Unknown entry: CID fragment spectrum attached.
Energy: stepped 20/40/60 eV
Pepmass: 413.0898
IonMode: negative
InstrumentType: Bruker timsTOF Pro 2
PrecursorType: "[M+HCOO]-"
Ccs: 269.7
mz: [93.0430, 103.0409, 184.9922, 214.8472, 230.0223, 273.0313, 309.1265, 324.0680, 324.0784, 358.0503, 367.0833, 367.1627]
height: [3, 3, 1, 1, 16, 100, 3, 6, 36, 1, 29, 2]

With [M+HCOO]- as the ion type, we get M = 413.0898 - 44.9982 = 368.0916.
With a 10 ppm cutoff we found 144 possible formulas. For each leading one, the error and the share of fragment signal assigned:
C14H18ClN6O2P -0.4 ppm, 98%
C15H18Cl2N6O -0.9 ppm, 98%
C11H21N4O6PS -0.9 ppm, 98%
C19H17N2O4P -2.7 ppm, 98%
The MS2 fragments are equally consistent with C15H18Cl2N6O and with C19H17N2O4P; C15H18Cl2N6O is the formula (-0.9 ppm, RDBE 9).
With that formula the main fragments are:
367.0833 C15H17Cl2N6O-, loss of formic acid from the adduct (CH2O2)
273.0313 C10H11Cl2N4O-, loss of C6H8N2O2
Give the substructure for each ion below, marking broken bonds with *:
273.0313 *NC(=O)N1CCN(c2ncc(Cl)cc2Cl)CC1
Name: 4-(3,5-dichloropyridin-2-yl)-N-[(3-methyl-1H-pyrazol-4-yl)methyl]piperazine-1-carboxamide; Formula: C15H18Cl2N6O; SMILES: Cc1n[nH]cc1CNC(=O)N1CCN(c2ncc(Cl)cc2Cl)CC1
